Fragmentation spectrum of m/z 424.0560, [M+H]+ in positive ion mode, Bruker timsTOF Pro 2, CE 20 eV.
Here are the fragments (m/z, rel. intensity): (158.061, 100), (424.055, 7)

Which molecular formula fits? C18H18ClN3O3S2
Structure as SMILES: C1CN(C(=O)c2cn(C)c3ccccc23)CCN1S(=O)(=O)c1ccc(Cl)s1
